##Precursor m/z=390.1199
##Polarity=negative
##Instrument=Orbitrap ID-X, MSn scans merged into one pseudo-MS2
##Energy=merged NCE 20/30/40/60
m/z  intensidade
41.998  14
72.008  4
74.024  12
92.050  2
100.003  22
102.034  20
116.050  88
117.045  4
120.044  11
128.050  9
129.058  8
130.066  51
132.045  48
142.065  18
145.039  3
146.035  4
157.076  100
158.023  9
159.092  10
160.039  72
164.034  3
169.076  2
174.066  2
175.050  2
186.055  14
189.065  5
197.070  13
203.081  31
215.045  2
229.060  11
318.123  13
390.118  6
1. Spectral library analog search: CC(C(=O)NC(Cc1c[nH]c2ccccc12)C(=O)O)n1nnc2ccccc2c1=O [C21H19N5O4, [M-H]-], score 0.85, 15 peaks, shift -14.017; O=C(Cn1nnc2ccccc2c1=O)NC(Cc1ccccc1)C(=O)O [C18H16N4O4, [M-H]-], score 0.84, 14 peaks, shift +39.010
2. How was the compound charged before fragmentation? [M-H]-
3. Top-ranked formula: C20H17N5O4
4. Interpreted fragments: 203.081 C11H11N2O2-, 157.076 C10H9N2-, 130.066 C9H8N-, 116.050 C8H6N-, 100.003 C3H2NO3-
5. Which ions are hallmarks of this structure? 74.024 = glycinate; 41.998 = cyanate
6. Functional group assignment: carboxylic acid; amide; benzene ring; indole
7. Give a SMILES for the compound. O=c1c2ccccc2nnn1CC(=O)NC(Cc1c[nH]c2ccccc12)C(=O)O
